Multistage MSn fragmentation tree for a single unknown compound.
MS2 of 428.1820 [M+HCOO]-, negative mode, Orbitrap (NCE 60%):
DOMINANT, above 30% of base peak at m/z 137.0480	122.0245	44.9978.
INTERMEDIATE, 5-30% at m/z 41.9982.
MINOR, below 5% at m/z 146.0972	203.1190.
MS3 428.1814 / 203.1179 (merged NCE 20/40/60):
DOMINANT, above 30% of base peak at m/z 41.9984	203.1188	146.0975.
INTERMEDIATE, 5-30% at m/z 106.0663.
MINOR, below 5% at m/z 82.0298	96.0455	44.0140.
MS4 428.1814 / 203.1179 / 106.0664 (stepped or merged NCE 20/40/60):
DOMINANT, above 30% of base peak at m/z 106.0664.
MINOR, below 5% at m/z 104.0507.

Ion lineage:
C22H26N3O6-, minus C10H11NO5 gives C12H15N2O-, minus C5H7NO gives C7H8N-
- Which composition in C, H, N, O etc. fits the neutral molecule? C21H25N3O4
- Suggested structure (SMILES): COc1ccc(NC(=O)NCC2CC(=O)N(c3ccc(C)cc3)C2)cc1OC
